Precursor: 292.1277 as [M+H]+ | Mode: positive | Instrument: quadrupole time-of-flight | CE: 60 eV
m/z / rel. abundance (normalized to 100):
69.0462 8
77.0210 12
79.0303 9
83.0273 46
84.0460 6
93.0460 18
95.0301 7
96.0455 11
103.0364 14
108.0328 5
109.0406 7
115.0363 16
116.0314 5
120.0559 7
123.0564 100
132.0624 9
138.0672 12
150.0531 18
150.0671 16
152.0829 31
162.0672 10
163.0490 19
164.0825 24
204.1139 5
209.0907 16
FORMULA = C12H16F3N3O2
GROUPS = alcohol, methoxy, aniline nitrogen, piperidine, pyrimidine, trifluoromethyl
SMILES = COc1cc(C)nc(N2CCC(O)(C(F)(F)F)CC2)n1
